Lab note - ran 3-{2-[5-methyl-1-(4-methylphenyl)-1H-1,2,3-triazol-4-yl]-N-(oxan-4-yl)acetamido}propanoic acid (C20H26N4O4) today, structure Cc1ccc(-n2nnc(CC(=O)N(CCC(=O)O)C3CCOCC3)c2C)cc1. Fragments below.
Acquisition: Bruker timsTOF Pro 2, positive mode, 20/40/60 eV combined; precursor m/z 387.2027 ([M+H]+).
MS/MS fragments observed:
158.0974 100
387.2034 84 C20H27N4O4+
303.1464 15 C15H19N4O3+
143.0739 15
160.1129 13
214.1003 13 C12H12N3O+
369.1930 7 C20H25N4O3+
213.1143 7 C12H13N4+
CCS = 197.8
